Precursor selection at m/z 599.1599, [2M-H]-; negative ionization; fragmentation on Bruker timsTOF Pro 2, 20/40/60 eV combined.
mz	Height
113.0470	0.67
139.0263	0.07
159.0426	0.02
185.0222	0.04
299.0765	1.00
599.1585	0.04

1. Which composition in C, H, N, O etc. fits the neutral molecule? C12H11F3N4O2
2. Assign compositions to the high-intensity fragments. 299.0765 C12H10F3N4O2-; 139.0263 C4H3N4O2-; 113.0470 C3H5N4O-
3. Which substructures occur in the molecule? amide, benzene ring, trifluoromethyl
4. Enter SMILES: O=C(Cc1ccc(C(F)(F)F)cc1)NCc1n[nH]c(=O)[nH]1
5. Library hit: N-[(5-oxo-4,5-dihydro-1H-1,2,4-triazol-3-yl)methyl]-2-[4-(trifluoromethyl)phenyl]acetamide
